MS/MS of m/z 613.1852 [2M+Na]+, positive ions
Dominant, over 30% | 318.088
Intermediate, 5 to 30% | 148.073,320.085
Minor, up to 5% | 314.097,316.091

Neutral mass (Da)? 295.0975. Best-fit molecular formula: C15H18ClNO3. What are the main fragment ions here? 148.073 C7H11NNaO+. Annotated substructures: carboxylic acid, amide, benzene ring, aryl chloride. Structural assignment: Cc1ccc(C(=O)N(CC(C)C(=O)O)C2CC2)cc1Cl. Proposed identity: 3-[1-(3-chloro-4-methylphenyl)-N-cyclopropylformamido]-2-methylpropanoic acid. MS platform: Bruker timsTOF Pro 2. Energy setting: 20/40/60 eV combined. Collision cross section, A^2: 286.6.
